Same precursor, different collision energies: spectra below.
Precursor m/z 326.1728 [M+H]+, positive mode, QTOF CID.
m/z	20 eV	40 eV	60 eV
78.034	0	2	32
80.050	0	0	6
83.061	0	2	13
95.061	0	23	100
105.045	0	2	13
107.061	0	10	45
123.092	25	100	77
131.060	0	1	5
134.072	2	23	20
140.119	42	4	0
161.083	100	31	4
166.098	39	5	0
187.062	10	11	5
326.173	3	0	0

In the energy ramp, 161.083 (C8H9N4+) starts as the base peak and 95.061 (C5H7N2+) ends as it.
1. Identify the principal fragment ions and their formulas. 187.062 C9H7N4O+, 166.098 C8H12N3O+, 161.083 C8H9N4+, 140.119 C7H14N3+, 134.072 C7H8N3+, 123.092 C7H11N2+, 107.061 C6H7N2+, 105.045 C6H5N2+
2. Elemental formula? C16H19N7O
3. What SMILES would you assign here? Cc1cc(CC(C)NC(=O)Nc2cnn(-c3ccccn3)c2)n[nH]1
